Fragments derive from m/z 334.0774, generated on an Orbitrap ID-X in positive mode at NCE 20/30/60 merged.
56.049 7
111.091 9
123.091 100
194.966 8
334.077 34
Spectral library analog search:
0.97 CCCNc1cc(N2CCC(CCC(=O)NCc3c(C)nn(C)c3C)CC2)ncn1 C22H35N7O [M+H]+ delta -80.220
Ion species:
[M+H]+
Best-fit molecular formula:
C16H16ClN3OS
Assign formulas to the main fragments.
194.966 C9H4ClOS+, 123.091 C7H11N2+, 111.091 C6H11N2+
Annotated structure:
Clc1c(C(=O)NCc2c(C)nn(C)c2C)sc2ccccc12
